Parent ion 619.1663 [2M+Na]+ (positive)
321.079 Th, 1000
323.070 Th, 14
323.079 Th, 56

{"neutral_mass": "298.0888", "formula": "C15H14N4OS", "instrument": "Bruker timsTOF Pro 2", "collision_energy": "40 eV", "ccs": "240.7"}
